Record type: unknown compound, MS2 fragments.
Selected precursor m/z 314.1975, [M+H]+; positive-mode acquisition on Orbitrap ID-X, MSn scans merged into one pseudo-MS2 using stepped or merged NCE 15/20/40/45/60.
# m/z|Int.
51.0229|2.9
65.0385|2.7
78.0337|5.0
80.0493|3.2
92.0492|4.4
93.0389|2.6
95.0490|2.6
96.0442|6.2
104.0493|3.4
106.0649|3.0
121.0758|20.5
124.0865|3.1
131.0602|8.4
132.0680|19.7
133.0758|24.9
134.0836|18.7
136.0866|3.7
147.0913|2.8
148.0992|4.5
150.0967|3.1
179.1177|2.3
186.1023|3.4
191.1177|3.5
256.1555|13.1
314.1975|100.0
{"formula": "C17H23N5O", "smiles": "Cc1cnc(NCc2ccnc(N3CCOC(C)C3)c2)nc1C"}
